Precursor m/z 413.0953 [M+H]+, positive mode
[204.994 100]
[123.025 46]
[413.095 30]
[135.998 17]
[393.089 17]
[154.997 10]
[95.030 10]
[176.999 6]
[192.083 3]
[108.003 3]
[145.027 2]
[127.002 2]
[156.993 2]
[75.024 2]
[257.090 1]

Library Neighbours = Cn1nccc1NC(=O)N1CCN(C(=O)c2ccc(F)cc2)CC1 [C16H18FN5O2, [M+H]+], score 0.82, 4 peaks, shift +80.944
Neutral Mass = 412.0869
Formula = C19H16F4N2O2S
Precursor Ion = C19H17F4N2O2S+
Fragments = 393.089 C19H16F3N2O2S+
Smiles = O=C(c1ccccc1F)N1CCN(C(=O)c2ccccc2SC(F)(F)F)CC1
Name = 1-(2-fluorobenzoyl)-4-{2-[(trifluoromethyl)sulfanyl]benzoyl}piperazine
Instrument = Bruker timsTOF Pro 2
Collision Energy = 20/40/60 eV combined
Ccs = 186.7
